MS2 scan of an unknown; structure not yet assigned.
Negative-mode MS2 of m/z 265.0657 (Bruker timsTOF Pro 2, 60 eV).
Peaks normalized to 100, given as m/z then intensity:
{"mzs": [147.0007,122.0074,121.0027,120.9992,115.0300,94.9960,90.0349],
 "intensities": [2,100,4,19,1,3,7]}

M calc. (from [M-H]-): 265.0657 + 1.0073 = 266.0730 Da
Mass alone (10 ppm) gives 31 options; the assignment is C12H14N2O3S, error +1.7 ppm, RDBE 7.
Top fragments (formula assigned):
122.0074 C6H4NS-, loss of C6H9NO3
120.9992 C6H3NS-, loss of C6H10NO3
90.0349 C6H4N-, loss of C6H9NO3S
Substructures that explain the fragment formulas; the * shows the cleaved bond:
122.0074 *c1cc2sccc2[nH]1
120.9992 *c1cc2sccc2[nH]1
The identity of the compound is O=C(NCC1COCC1O)c1cc2sccc2[nH]1, formula C12H14N2O3S.
